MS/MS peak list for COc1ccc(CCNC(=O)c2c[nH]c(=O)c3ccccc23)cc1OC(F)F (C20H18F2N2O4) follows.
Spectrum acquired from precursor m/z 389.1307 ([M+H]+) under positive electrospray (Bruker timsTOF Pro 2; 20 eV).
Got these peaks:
tall [>30%]: 349.119 [C20H17N2O4+]
medium [5-30%]: 389.132 [C20H19F2N2O4+] / 369.124 [C20H18FN2O4+] / 151.076
short [<5%]: 172.040
